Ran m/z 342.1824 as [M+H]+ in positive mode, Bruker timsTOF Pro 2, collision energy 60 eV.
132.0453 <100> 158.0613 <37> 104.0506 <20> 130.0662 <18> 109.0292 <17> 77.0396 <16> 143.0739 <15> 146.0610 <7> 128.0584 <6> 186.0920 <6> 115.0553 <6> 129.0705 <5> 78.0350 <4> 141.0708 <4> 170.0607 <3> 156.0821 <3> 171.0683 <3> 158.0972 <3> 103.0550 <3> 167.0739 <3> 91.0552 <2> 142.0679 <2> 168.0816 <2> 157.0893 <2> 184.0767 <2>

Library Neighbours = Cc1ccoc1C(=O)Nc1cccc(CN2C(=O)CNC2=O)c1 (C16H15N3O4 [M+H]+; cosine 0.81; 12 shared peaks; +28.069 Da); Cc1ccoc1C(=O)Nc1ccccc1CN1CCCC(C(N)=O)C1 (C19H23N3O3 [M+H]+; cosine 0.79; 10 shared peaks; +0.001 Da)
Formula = C19H23N3O3
Smiles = CC(=O)N1CCN(Cc2cccc(NC(=O)c3occc3C)c2)CC1
Name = N-{3-[(4-acetylpiperazin-1-yl)methyl]phenyl}-3-methylfuran-2-carboxamide
